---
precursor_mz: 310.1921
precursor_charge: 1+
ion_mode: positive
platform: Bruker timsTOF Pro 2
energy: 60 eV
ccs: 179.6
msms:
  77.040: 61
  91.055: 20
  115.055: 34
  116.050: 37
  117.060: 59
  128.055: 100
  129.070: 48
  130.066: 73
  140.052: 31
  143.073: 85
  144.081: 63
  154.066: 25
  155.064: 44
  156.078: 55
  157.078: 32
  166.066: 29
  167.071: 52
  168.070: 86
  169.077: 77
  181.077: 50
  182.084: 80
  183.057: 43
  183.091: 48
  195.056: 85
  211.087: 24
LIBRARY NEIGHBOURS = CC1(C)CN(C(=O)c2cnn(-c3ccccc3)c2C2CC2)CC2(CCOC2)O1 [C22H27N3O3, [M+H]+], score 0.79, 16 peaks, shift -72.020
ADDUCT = [M+H]+
FORMULA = C19H23N3O
PRECURSOR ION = C19H24N3O+
DIAGNOSTIC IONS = 77.040 = phenyl
SMILES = O=C(NC1CCCCC1)c1cnn(-c2ccccc2)c1C1CC1
NAME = N-cyclohexyl-5-cyclopropyl-1-phenyl-1H-pyrazole-4-carboxamide
